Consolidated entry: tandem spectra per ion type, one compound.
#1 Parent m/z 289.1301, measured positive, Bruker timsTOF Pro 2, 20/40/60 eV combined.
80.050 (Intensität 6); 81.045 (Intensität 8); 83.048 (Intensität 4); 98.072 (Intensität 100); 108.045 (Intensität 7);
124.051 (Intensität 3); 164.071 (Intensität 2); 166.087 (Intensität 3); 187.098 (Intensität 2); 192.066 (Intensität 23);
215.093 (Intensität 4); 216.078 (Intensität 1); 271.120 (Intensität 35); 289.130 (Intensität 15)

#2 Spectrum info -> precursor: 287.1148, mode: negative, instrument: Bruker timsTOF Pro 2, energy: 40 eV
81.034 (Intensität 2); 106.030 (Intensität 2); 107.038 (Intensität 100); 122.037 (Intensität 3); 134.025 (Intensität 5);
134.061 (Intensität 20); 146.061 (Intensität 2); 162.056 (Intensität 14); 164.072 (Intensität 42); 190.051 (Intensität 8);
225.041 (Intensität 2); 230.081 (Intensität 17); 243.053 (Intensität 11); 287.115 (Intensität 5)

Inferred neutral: 288.1228 from 289.1301 as [M+H]+; 288.1221 from 287.1148 as [M-H]-
1. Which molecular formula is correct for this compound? C14H16N4O3
2. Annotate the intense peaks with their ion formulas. from the [M-H]- precursor, 243.053 C11H7N4O3-, 190.051 C10H8NO3-, 164.072 C9H10NO2-, 162.056 C9H8NO2-, 134.061 C8H8NO-
3. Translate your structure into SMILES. CCC(=O)Nc1ccc(O)c(C(=O)Nc2ccn(C)n2)c1
4. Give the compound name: 2-hydroxy-N-(1-methyl-1H-pyrazol-3-yl)-5-propanamidobenzamide
